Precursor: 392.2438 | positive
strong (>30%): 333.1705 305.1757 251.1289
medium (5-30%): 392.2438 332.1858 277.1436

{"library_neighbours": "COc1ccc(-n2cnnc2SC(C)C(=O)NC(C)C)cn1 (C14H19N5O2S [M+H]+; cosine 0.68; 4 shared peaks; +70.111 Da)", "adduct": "[M+H]+", "candidate_formulas": "C15H33N7O3S (-0.1 ppm), C23H29N5O (-1.8 ppm), C20H38FNOS2 (-3.5 ppm), C17H33F4NO4 (+5.0 ppm); 17 CHNOPSFCl formulas within 5 ppm", "formula": "C23H29N5O", "fragments": "333.1705 C20H21N4O+; 332.1858 C20H22N5+; 305.1757 C19H21N4+; 277.1436 C17H17N4+; 251.1289 C15H15N4+", "smiles": "Cc1ccc(-c2cc3c(N4CCC(C(=O)NC(C)C)CC4)nccn3n2)c(C)c1", "name": "1-[2-(2,4-DIMETHYLPHENYL)PYRAZOLO[1,5-A]PYRAZIN-4-YL]-N-(PROPAN-2-YL)PIPERIDINE-4-CARBOXAMIDE", "instrument": "Orbitrap ID-X", "collision_energy": "45% (normalized)"}
